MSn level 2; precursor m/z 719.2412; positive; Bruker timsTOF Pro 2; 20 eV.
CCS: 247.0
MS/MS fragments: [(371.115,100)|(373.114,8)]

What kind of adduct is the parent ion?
[2M+Na]+
Which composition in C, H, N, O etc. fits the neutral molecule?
C16H20N4O3S
